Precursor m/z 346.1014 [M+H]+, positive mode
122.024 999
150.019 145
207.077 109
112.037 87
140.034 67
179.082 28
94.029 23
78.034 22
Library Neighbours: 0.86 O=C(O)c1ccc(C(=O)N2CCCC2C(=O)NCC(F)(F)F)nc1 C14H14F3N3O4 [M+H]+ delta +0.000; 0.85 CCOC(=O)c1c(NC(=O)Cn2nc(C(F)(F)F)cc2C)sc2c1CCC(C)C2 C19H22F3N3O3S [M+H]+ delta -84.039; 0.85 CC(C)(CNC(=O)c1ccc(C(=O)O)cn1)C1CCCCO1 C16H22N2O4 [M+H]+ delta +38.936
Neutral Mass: 345.0936
Candidate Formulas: C15H18F2NO4P (-0.1 ppm), C14H14F3N3O4 (+1.4 ppm), C17H19N3OS2 (-8.2 ppm); 84 CHNOPSFCl formulas within 10 ppm
Formula: C14H14F3N3O4
Precursor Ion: C14H15F3N3O4+
Fragments: 207.077 C10H11N2O3+; 150.019 C7H4NO3+; 122.024 C6H4NO2+; 112.037 C3H5F3N+
Smiles: CN(C(=O)c1ccc(C(=O)O)cn1)C1CCN(CC(F)(F)F)C1=O
Instrument: Bruker timsTOF Pro 2
Collision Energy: 40 eV
Ccs: 173.8
